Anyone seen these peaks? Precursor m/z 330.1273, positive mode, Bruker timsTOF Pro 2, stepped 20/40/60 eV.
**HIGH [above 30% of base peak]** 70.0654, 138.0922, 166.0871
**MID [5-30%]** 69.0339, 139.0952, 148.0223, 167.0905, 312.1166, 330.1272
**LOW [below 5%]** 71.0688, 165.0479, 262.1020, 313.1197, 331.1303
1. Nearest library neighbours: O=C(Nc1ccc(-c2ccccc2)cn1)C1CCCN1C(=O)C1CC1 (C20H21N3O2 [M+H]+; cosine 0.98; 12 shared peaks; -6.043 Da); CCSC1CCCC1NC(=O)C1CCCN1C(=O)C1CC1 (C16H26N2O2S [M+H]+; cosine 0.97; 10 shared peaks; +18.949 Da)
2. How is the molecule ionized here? [M+H]+
3. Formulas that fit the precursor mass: C17H19N3O2S (+0.7 ppm), C15H21FNO4P (+2.4 ppm), C22H16FNO (-4.8 ppm), C9H24ClN7S2 (-7.0 ppm), C9H20FN5O5S (+9.4 ppm); 53 CHNOPSFCl formulas within 10 ppm
4. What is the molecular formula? C17H19N3O2S
5. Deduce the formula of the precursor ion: C17H20N3O2S+
6. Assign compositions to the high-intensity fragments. 312.1166 C17H18N3OS+; 166.0871 C9H12NO2+; 138.0922 C8H12NO+; 70.0654 C4H8N+; 69.0339 C4H5O+
7. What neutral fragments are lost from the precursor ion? H2O (water) to 312.1166
8. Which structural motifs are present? amide, benzene ring, pyrrolidine, thiazole
9. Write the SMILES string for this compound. O=C(NCc1nc2ccccc2s1)C1CCCN1C(=O)C1CC1
10. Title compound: N-[(1,3-benzothiazol-2-yl)methyl]-1-cyclopropanecarbonylpyrrolidine-2-carboxamide
